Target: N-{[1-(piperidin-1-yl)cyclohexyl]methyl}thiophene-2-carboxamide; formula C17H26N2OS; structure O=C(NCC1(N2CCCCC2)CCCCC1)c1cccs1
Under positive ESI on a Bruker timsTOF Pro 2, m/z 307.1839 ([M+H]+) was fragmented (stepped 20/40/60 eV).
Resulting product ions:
**S, > 30 %** 110.9903; 307.1844; 222.0952; 86.0965
**M, 5–30 %** 95.0860; 128.0170
**W, ≤ 5 %** 85.0105; 140.0171; 67.0543; 224.0925; 82.9951
CCS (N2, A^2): 171.9
